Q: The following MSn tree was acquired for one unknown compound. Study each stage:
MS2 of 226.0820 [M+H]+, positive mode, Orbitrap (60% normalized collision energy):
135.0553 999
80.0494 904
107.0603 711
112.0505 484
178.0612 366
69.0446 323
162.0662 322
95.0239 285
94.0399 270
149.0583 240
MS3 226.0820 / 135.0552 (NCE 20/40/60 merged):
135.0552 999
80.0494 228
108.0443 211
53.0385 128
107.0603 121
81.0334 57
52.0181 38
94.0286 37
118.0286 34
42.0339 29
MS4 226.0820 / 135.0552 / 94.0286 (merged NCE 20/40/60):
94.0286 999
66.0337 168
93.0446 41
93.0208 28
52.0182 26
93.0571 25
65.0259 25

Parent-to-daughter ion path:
C9H12N3O4+, minus C2H5NO3 gives C7H7N2O+, minus C2H3N gives C5H4NO+
{"formula": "C9H11N3O4", "class": "Organic oxygen compounds > Organooxygen compounds > Ethers", "smiles": "N=c1ccn2c(n1)OC1C(O)C(CO)OC12"}
